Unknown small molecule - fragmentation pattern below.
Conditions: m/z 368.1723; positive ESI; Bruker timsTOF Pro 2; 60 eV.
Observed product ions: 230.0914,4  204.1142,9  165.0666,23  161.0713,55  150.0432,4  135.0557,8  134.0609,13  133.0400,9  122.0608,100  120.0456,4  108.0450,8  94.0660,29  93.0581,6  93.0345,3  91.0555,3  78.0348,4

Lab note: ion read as [M+H]+, so M = 368.1723 - 1.0073 = 367.1650 Da.
Got 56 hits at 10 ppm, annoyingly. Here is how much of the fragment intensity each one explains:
C16H22FN5O4 -1.5 ppm, 100%
C19H21N5O3 +1.6 ppm, 100%
C17H26N3O4P -2.9 ppm, 100%
Fragment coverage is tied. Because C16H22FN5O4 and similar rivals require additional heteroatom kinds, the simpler C19H21N5O3 is chosen (+1.6 ppm; RDBE 12).
Interpretation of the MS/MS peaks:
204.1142 C11H14N3O+, loss of C8H8N2O2
165.0666 C8H9N2O2+, loss of C11H13N3O
161.0713 C9H9N2O+, loss of C10H13N3O2
135.0557 C7H7N2O+, loss of C12H15N3O2
133.0400 C7H5N2O+, loss of C12H17N3O2
122.0608 C7H8NO+, loss of C12H14N4O2
108.0450 C6H6NO+, loss of C13H16N4O2
94.0660 C6H8N+, loss of C13H14N4O3
93.0581 C6H7N+, loss of C13H15N4O3
Explained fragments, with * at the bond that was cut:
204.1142 *N1CCN(c2nc3ccccc3o2)CC1
165.0666 *C(=O)NCc1ccc(OC)nc1
135.0557 *NCc1ccc(OC)nc1
122.0608 *Cc1ccc(OC)nc1
Solution: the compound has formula C19H21N5O3 and SMILES COc1ccc(CNC(=O)N2CCN(c3nc4ccccc4o3)CC2)cn1.
